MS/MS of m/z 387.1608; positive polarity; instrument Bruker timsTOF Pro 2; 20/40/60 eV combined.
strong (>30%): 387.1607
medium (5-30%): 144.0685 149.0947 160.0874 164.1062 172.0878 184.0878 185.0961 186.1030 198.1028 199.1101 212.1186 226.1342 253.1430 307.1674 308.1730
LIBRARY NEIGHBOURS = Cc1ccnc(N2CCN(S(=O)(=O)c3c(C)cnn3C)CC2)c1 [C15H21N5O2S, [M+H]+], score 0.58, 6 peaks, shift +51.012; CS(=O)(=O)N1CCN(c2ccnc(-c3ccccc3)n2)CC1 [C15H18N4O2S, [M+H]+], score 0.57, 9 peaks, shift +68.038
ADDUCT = [M+H]+
NEUTRAL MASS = 386.1525
FORMULA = C18H22N6O2S
PRECURSOR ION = C18H23N6O2S+
GROUPS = sulfonamide; benzene ring; piperidine; pyrazole; pyrimidine
SMILES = Cc1ccc2ncnc(N3CCCC(c4n[nH]cc4NS(C)(=O)=O)C3)c2c1
